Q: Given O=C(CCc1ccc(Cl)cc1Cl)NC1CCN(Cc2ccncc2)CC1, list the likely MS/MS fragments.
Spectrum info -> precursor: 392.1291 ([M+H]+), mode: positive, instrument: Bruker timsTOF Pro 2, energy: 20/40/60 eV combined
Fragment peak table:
70.0658[8]
80.0501[16]
92.0505[24]
96.0817[8]
121.0769[8]
158.9770[12]
172.9927[13]
175.1239[86]
270.0454[6]
392.1302[100]
Ion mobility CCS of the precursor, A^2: 185.3
